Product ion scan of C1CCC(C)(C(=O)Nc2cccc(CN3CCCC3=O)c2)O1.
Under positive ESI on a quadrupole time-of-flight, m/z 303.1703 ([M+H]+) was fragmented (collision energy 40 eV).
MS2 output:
83.050 11 C5H7O+
85.065 100 C5H9O+
98.061 16 C5H8NO+
106.066 73 C7H8N+
108.081 45 C7H10N+
132.082 21 C9H10N+
162.092 24 C10H12NO+
190.123 17 C12H16NO+
